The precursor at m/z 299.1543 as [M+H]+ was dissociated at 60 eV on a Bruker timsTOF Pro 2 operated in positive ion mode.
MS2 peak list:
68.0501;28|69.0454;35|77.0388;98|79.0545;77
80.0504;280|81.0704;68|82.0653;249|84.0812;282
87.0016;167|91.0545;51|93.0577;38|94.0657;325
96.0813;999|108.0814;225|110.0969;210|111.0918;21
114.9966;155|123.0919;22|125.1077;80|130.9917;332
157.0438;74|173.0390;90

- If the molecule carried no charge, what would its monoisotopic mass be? 298.1463
- What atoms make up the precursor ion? C13H23N4O2S+
- Main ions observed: 130.9917 C3H3N2O2S+, 110.0969 C7H12N+, 108.0814 C7H10N+, 96.0813 C6H10N+, 94.0657 C6H8N+, 84.0812 C5H10N+, 82.0653 C5H8N+, 80.0504 C5H6N+
- Fragment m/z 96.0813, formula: C6H10N+
- Which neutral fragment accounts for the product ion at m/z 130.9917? C10H20N2
- Structurally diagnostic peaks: 84.0812 = tetrahydropyridinium (piperidine type)
- Suggest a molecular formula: C13H22N4O2S
- How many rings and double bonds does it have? 5
- Functional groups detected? secondary amine, sulfonamide, piperidine, pyrrolidine, imidazole
- Proposed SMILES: CC(C)n1cnc(S(=O)(=O)N2CCCC3CNCC32)c1
